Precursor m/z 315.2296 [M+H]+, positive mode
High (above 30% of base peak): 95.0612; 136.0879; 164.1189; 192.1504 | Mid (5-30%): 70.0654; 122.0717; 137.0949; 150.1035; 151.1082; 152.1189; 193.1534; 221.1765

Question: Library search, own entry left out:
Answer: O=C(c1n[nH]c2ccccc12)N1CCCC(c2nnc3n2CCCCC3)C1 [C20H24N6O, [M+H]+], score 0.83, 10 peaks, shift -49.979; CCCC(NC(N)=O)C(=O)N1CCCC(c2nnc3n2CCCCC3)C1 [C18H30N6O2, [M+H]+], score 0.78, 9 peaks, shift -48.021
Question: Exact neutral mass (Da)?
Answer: 314.2219
Question: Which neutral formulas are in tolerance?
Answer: C17H26N6 (+1.4 ppm), C14H27FN6O (-2.3 ppm), C16H30F4O (-3.0 ppm), C21H30O2 (-7.2 ppm); 10 CHNOPSFCl formulas within 10 ppm
Question: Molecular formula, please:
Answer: C17H26N6
Question: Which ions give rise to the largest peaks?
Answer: 221.1765 C12H21N4+; 192.1504 C11H18N3+; 164.1189 C9H14N3+; 152.1189 C8H14N3+; 150.1035 C8H12N3+; 137.0949 C7H11N3+; 136.0879 C7H10N3+; 95.0612 C5H7N2+
Question: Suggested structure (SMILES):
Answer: Cc1n[nH]cc1CN1CCCC(c2nnc3n2CCCCC3)C1
Question: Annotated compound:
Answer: 1-[(3-methyl-1H-pyrazol-4-yl)methyl]-3-{5H,6H,7H,8H,9H-[1,2,4]triazolo[4,3-a]azepin-3-yl}piperidine
Question: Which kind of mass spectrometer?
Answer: Bruker timsTOF Pro 2
Question: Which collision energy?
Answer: 60 eV
Question: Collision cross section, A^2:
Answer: 178.4
